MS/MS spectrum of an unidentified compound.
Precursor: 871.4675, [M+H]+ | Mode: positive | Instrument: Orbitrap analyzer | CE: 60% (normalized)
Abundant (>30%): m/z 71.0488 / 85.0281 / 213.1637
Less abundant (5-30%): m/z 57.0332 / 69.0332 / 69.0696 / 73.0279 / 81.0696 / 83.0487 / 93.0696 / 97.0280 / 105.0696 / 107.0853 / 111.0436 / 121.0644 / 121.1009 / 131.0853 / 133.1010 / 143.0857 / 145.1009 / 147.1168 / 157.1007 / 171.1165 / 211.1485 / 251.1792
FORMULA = C44H70O17
NAME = PolyphyllinH
SMILES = CC1CCC2(OC1)OC1CC3C4CC=C5CC(OC6OC(CO)C(OC7OC(CO)C(O)C7O)C(O)C6OC6OC(C)C(O)C(O)C6O)CCC5(C)C4CCC3(C)C1(O)C2C
